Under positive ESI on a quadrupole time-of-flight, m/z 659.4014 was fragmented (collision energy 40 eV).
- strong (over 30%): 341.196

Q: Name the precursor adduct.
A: [2M+Na]+
Q: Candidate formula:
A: C17H26N4O2
Q: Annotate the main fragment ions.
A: 341.196 C17H26N4NaO2+
